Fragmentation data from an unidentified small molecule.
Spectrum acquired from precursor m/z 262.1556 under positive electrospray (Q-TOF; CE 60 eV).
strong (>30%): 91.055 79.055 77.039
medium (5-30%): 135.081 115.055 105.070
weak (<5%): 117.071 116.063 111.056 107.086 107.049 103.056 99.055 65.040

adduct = [M+H]+
neutral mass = 261.1477
precursor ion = C14H20N3O2+
fragments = 91.055 C7H7+, 79.055 C6H7+, 77.039 C6H5+
formula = C14H19N3O2
groups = amide
smiles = Cc1noc(CCNC(=O)C2C3C4CCC(C4)C23)n1
